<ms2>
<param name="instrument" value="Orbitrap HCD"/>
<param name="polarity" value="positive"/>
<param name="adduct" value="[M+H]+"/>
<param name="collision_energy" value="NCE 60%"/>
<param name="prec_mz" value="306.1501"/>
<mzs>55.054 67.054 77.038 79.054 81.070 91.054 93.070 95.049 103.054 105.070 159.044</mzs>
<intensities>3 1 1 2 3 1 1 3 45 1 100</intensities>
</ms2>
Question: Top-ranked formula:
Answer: C17H20FNO3
Question: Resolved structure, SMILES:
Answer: Cc1cccc2oc(C(=O)NCC3(CF)CCOCC3)cc12
